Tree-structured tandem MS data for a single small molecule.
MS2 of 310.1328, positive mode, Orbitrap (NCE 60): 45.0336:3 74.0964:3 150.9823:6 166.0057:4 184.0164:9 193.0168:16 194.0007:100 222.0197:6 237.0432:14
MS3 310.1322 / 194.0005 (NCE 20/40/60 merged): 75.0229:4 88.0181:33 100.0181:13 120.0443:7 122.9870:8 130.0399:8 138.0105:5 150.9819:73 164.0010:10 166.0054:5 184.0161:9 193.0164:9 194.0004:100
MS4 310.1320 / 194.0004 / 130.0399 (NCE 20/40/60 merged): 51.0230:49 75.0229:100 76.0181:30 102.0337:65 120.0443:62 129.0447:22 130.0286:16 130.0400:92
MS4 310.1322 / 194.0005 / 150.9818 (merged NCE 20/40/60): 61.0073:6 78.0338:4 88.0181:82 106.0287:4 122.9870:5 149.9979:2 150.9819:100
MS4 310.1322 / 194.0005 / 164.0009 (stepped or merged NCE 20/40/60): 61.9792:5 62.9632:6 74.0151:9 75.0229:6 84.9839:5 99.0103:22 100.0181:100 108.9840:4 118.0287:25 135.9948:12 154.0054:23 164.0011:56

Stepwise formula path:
C15H21ClN3O2+, minus C6H16N2 gives C9H5ClNO2+, minus C2H3O gives C7H2ClNO+
Adduct	[M+H]+
Formula	C15H20ClN3O2
Smiles	CCN(CC)CCNC(=O)c1cc(C#N)c(Cl)cc1OC
